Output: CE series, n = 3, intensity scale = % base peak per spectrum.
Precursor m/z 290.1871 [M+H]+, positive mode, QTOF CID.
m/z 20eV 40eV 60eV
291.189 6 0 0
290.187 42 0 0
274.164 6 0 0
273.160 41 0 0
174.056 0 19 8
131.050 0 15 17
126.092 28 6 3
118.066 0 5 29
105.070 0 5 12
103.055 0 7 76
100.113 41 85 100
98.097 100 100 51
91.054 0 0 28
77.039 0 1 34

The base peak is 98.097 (C6H12N+) when the collision energy is low and 100.113 (C6H14N+) when it is high.
{"fragments": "273.160 C16H21N2O2+; 174.056 C10H8NO2+; 131.050 C9H7O+; 126.092 C7H12NO+; 118.066 C8H8N+; 105.070 C8H9+; 103.055 C8H7+; 100.113 C6H14N+", "formula": "C16H23N3O2", "smiles": "CC1CCN(C(=O)NCCc2cccc(C(N)=O)c2)CC1"}
